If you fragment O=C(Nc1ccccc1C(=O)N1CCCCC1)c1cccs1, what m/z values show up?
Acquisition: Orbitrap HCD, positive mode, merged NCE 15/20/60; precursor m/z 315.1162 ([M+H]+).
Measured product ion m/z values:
(86.096;100)
(90.033;3)
(110.990;29)
(146.023;54)
(230.027;49)
